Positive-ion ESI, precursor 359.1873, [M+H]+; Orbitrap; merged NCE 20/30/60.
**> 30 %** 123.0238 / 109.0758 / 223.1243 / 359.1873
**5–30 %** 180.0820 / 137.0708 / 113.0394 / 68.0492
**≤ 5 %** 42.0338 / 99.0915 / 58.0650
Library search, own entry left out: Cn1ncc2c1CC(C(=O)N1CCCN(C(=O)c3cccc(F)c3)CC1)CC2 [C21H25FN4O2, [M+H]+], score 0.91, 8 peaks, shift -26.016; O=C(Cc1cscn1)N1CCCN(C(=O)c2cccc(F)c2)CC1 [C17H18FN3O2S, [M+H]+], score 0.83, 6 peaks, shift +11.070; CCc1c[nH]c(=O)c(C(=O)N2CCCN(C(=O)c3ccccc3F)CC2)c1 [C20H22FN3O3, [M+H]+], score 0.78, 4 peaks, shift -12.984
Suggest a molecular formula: C19H23FN4O2
Fragment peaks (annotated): 223.1243 C12H16FN2O+; 180.0820 C10H11FNO+; 137.0708 C7H9N2O+; 123.0238 C7H4FO+; 109.0758 C6H9N2+; 68.0492 C4H6N+
Ring/double-bond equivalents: 10
Please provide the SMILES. Cc1n[nH]c(C)c1CC(=O)N1CCCN(C(=O)c2ccc(F)cc2)CC1
